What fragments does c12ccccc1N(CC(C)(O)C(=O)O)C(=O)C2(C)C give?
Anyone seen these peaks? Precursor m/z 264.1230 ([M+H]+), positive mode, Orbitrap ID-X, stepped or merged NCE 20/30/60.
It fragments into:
strong (>30%): 157.088 [C11H11N+] 218.117 [C13H16NO2+]
medium (5-30%): 131.073 [C9H9N+] 132.080 [C9H10N+] 144.080 [C10H10N+] 146.096 [C10H12N+] 172.112 [C12H14N+] 190.123 [C12H16NO+] 264.123 [C14H18NO4+]
weak (<5%): 133.088 [C9H11N+] 156.080 [C11H10N+] 200.107 [C13H14NO+]
